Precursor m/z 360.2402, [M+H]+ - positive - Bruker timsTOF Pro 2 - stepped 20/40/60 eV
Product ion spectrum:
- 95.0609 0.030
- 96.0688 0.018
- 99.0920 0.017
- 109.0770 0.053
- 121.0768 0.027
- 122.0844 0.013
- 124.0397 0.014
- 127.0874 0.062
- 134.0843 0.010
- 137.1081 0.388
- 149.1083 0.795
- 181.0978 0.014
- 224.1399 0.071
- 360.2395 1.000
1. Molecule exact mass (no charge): 359.2321
2. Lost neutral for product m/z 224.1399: C8H12N2
3. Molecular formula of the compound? C19H29N5O2
4. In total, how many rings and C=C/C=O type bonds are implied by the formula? 8
5. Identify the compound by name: 1-methyl-4-[4-({2-methyl-5H,6H,7H,8H-imidazo[1,2-a]pyridin-3-yl}methyl)piperazine-1-carbonyl]pyrrolidin-2-one
6. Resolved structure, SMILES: Cc1nc2n(c1CN1CCN(C(=O)C3CC(=O)N(C)C3)CC1)CCCC2
